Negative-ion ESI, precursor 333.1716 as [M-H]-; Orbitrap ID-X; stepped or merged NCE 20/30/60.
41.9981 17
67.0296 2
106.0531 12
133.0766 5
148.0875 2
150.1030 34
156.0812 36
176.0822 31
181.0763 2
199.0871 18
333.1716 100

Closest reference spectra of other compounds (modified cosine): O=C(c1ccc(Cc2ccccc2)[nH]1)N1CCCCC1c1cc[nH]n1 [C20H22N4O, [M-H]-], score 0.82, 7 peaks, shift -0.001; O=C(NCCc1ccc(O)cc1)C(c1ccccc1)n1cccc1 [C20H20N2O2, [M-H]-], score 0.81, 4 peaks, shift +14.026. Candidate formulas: C10H20F2N10O (-0.3 ppm), C20H22N4O (-1.5 ppm), C17H23FN4O2 (-4.9 ppm); 15 CHNOPSFCl formulas within 5 ppm. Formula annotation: C20H22N4O. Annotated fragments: 176.0822 C9H10N3O-; 156.0812 C11H10N-; 150.1030 C8H12N3-. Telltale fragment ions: 41.9981 = cyanate. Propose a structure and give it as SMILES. [nH]1ccnc1C1CCCCN1C(=O)c1ccc(Cc2ccccc2)[nH]1.
